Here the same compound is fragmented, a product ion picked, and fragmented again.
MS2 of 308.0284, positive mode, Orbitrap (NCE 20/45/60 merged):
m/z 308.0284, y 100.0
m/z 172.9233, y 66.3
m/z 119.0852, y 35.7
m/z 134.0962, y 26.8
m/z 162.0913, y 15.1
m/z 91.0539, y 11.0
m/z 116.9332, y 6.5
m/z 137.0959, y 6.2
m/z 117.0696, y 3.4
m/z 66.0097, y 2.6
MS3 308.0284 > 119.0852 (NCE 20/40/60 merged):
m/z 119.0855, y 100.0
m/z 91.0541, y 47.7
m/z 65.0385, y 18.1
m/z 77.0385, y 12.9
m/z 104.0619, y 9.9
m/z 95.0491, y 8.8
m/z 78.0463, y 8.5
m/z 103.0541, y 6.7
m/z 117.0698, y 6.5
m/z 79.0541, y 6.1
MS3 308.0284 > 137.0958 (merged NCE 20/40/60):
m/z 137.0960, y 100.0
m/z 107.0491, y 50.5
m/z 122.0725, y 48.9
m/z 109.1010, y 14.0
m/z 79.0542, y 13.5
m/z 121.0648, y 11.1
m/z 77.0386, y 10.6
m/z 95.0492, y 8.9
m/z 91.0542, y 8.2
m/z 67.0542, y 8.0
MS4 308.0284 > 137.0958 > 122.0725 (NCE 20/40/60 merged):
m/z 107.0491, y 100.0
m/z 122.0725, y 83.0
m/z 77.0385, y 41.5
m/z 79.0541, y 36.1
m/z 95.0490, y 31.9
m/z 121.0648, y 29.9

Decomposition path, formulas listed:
C14H15BrNO2+ -(C5H4BrNO2)-> C9H11+
adduct: [M+H]+
formula: C14H14BrNO2
smiles: Cc1cc(C)c(NC(=O)c2ccc(Br)o2)c(C)c1
name: 5-bromo-N-mesityl-2-furamide
